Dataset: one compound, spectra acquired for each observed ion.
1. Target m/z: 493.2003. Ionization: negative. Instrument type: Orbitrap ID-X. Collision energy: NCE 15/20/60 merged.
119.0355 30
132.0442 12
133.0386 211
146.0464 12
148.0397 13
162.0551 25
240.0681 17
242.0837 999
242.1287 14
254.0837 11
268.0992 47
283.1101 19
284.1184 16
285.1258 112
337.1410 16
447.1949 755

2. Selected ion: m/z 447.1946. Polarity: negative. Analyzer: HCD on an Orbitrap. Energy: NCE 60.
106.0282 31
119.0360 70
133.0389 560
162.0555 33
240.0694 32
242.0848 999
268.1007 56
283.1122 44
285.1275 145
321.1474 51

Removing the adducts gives 448.2021 from 493.2003 as [M+HCOO]-, 448.2019 from 447.1946 as [M-H]-.
{"formula": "C24H25FN6O2", "fragments": "from the [M+HCOO]- precursor, 447.1949 C24H24FN6O2-", "smiles": "O(c1ccc(C(=O)NCCn2ncc3c(NCc4ccc(F)cc4)ncnc32)cc1)C(C)C"}
